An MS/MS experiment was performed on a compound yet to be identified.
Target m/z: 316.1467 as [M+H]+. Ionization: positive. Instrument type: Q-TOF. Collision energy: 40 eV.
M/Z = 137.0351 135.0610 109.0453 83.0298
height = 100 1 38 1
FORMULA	C17H18FN3O2
SMILES	O=C(NCC1(c2cccc(F)c2)CCC1)c1cc2n(n1)CCO2
